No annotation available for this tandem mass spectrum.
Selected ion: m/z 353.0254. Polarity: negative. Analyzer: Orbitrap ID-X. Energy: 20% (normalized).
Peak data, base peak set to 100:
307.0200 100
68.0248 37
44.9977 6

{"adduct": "[M+HCOO]-", "neutral_mass": "308.0273", "precursor_ion": "C13H14BrN4O3-", "fragments": "307.0200 C12H12BrN4O-, 68.0248 C2H2N3-", "neutral_losses": "CH2O2 (formic acid from the adduct) to 307.0200", "formula": "C12H13BrN4O", "rdbe": "8", "groups": "amide; benzene ring; aryl bromide", "smiles": "C(NC(=O)c1cccc(Br)c1)C(C)n1cncn1"}
